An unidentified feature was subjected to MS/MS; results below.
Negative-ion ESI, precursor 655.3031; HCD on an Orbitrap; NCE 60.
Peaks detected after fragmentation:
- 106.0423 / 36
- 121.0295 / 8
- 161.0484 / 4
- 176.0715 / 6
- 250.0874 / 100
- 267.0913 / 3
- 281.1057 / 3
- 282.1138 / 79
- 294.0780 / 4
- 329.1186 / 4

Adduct [M+HCOO]- -> M = 655.3031 - 44.9982 = 610.3049 Da
Elemental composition C37H42N2O6 (+1.0 ppm, RDBE 18), picked from 244 formulas within 5 ppm.
Fragment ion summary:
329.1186 C22H17O3-, loss of C16H26N2O5
282.1138 C17H16NO3-, loss of C21H27NO5
250.0874 C16H12NO2-, loss of C22H31NO6
176.0715 C10H10NO2-, loss of C28H33NO6
161.0484 C9H7NO2-, loss of C29H36NO6
121.0295 C7H5O2-, loss of C31H38N2O6
106.0423 C7H6O-, loss of C31H37N2O7
Record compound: Liensinine [C37H42N2O6] c12cc(OC)c(OC)cc1CCN(C)C2Cc1ccc(O)c(Oc2cc3c(cc2OC)CCN(C)C3Cc2ccc(O)cc2)c1
Class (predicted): Organoheterocyclic compounds > Isoquinolines and derivatives > Benzylisoquinolines
